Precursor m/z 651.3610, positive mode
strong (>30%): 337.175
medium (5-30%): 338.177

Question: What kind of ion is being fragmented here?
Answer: [2M+Na]+
Question: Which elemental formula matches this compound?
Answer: C16H22N6O
Question: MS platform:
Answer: Bruker timsTOF Pro 2
Question: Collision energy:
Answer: 20 eV
Question: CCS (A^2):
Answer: 265.4
